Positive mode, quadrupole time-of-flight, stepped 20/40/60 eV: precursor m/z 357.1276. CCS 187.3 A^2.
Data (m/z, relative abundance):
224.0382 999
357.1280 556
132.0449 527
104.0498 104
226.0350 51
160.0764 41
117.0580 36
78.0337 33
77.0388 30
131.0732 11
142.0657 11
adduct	[M+H]+
formula	C19H20N2O3S
name	2-[4-(2-methyl-2,3-dihydro-1H-indole-1-carbonyl)phenyl]-1lambda6,2-thiazolidine-1,1-dione
smiles	CC1Cc2ccccc2N1C(=O)c1ccc(N2CCCS2(=O)=O)cc1
